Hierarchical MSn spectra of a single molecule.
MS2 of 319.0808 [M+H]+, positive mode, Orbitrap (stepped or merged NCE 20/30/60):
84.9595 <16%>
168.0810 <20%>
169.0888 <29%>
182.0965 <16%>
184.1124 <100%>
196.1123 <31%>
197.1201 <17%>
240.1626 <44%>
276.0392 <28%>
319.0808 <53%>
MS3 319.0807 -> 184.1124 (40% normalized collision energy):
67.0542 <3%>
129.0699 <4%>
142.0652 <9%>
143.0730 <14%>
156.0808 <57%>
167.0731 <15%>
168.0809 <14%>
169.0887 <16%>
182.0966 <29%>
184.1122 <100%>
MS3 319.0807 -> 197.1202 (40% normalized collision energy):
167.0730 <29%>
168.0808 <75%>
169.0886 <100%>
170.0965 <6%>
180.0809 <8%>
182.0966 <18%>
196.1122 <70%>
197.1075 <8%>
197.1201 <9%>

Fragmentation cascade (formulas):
C16H20BrN2+ -(C3H6BrN)-> C13H14N+
C16H20BrN2+ -(C2H5BrN)-> C14H15N+
1. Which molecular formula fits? C16H19BrN2
2. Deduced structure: CCN1CCn2c3c(c4cc(Br)ccc42)CCCC31
3. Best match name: Antidepressant agent 1
